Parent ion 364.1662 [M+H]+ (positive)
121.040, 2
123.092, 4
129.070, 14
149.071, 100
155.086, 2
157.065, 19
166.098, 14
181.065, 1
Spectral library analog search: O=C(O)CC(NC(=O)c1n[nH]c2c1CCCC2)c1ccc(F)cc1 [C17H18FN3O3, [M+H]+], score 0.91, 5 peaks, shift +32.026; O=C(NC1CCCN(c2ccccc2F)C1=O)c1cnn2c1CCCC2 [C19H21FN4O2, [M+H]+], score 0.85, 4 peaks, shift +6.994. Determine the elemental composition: C21H21N3O3. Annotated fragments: 166.098 C8H12N3O+, 149.071 C8H9N2O+, 129.070 C10H9+. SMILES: O=C(O)CC(NC(=O)c1cnn2c1CCCC2)c1ccc2ccccc2c1. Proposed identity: (3S)-3-(naphthalen-2-yl)-3-({4H,5H,6H,7H-pyrazolo[1,5-a]pyridin-3-yl}formamido)propanoic acid. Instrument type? Bruker timsTOF Pro 2. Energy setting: 40 eV. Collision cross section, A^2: 193.2.
